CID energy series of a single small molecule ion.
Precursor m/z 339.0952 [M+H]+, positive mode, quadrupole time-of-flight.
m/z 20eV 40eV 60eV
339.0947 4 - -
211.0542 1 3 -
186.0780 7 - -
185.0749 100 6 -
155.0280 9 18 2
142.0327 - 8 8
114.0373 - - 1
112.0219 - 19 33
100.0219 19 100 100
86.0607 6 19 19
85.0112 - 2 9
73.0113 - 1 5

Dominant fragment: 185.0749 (C8H13N2OS+) at low energy, 100.0219 (C4H6NS+) at high energy.
{"fragments": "185.0749 C8H13N2OS+; 155.0280 C6H7N2OS+; 112.0219 C5H6NS+; 100.0219 C4H6NS+; 86.0607 C4H8NO+", "formula": "C14H18N4O2S2", "name": "3-(4-methyl-1,3-thiazol-2-yl)-N-[2-(1,3-thiazol-4-yl)ethyl]morpholine-4-carboxamide", "smiles": "Cc1csc(C2COCCN2C(=O)NCCc2cscn2)n1"}
